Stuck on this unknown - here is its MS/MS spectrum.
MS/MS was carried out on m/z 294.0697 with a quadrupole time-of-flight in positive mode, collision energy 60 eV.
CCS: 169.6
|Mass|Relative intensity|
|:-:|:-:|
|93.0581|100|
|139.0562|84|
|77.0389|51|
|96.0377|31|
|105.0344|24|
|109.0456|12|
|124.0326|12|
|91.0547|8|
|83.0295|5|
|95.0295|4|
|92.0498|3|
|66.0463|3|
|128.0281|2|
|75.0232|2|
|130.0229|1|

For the [M+H]+ case the neutral comes to 294.0697 - 1.0073 = 293.0624 Da.
Formula: C15H13ClFNO2, +1.8 ppm, RDBE 9 (one of 46 candidates at 10 ppm).
Major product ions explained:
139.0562 C8H8FO+, loss of C7H6ClNO
109.0456 C7H6F+, loss of C8H8ClNO2; fluorobenzyl
96.0377 C6H5F+, loss of C9H9ClNO2
95.0295 C6H4F+, loss of C9H10ClNO2
91.0547 C7H7+, loss of C8H7ClFNO2; benzyl/tropylium
83.0295 C5H4F+, loss of C10H10ClNO2
77.0389 C6H5+, loss of C9H9ClFNO2; phenyl
Fragment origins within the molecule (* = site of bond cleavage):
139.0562 *Cc1ccc(OC)c(F)c1
109.0456 *Cc1ccc(*)c(F)c1
96.0377 *c1ccc(*)c(F)c1
95.0295 *c1ccc(*)c(F)c1
Taken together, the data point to N-(3-chlorophenyl)-2-(3-fluoro-4-methoxyphenyl)acetamide (C15H13ClFNO2; COc1ccc(CC(=O)Nc2cccc(Cl)c2)cc1F).
